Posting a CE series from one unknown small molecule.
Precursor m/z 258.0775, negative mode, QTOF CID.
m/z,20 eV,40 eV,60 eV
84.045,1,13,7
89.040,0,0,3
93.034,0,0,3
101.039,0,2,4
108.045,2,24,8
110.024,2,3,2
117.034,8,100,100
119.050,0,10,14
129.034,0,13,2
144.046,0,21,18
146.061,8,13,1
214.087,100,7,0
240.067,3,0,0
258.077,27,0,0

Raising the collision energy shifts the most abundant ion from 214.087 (C13H12NO2-) to 117.034 (C8H5O-).
- Precursor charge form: [M-H]-
- Write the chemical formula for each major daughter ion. 214.087 C13H12NO2-; 146.061 C9H8NO-; 144.046 C9H6NO-; 129.034 C9H5O-; 119.050 C8H7O-; 117.034 C8H5O-; 108.045 C6H6NO-; 84.045 C4H6NO-
- Formula: C14H13NO4
- Structure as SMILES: C1(C(=O)O)CC1C(=O)NCc1cc2ccccc2o1
